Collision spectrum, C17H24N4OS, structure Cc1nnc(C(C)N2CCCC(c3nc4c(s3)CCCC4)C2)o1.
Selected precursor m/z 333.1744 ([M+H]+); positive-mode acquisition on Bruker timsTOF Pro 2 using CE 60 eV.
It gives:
#m/z	intensità
79.055	7
82.066	4
94.066	5
96.081	100
110.097	43
138.038	5
140.053	9
152.053	27
166.069	75
177.061	9
178.069	15
190.069	7
191.076	8
192.084	17
206.100	22
249.142	13
